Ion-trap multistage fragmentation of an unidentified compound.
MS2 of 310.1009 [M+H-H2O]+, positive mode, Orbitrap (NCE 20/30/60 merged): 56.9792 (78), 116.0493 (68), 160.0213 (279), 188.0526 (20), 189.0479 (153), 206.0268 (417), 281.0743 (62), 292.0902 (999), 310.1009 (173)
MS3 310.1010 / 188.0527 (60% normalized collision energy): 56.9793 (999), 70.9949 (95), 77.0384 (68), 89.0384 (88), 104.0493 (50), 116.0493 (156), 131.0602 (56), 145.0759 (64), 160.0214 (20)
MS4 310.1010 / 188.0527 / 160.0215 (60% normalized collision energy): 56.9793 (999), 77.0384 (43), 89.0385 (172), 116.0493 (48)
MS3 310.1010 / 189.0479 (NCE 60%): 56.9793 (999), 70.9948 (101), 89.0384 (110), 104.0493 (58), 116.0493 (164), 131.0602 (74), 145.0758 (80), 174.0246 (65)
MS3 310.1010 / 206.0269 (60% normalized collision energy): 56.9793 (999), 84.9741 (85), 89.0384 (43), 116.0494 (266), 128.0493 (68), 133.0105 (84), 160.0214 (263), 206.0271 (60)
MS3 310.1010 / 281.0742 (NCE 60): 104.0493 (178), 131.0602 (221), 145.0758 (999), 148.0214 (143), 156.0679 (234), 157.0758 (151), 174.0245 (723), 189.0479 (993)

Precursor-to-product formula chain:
C17H16N3OS+, minus C7H7NO gives C10H9N2S+
C17H16N3OS+, minus CH3N gives C16H13N2OS+
- Suggest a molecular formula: C17H17N3O2S
- Best-matching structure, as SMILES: Cn1cccc1C(O)CNC(=O)c1csc(-c2ccccc2)n1
